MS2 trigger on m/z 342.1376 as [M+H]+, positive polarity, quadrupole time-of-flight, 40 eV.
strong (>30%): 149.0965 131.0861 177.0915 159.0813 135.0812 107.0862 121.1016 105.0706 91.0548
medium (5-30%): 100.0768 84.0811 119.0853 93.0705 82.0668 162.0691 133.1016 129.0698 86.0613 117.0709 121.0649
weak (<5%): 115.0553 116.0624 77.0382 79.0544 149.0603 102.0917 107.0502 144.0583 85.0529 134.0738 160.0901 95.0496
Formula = C16H23NO5S
Smiles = Cc1cc(C)c(S(=O)(=O)N2CCC(O)C2C)c(C)c1CC(=O)O
